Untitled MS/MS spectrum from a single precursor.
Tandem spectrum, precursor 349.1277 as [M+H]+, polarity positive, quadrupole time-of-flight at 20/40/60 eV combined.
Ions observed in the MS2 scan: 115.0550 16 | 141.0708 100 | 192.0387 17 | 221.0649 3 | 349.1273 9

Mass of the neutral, [M+H]+ basis: 349.1277 - 1.0073 = 348.1204 Da
Neutral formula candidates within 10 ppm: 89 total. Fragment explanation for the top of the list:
C19H19ClF2N2 -0.2 ppm, 100%
C12H13FN10O2 -0.8 ppm, 100%
C17H15F3N4O +1.8 ppm, 100%
C15H12N10O +2.5 ppm, 100%
C15H20N6S2 +3.8 ppm, 100%
NOTE: C17H15F3N4O and C15H12N10O tie on coverage -> reporting C17H15F3N4O (+1.8 ppm, RDBE 11)
Here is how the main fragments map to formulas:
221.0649 C7H8F3N4O+, loss of C10H8
192.0387 C6H5F3N3O+, loss of C11H11N
With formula C17H15F3N4O, the structure that explains the spectrum is O=C(NCc1ccc2ccccc2c1)Nc1cnn(CC(F)(F)F)c1.
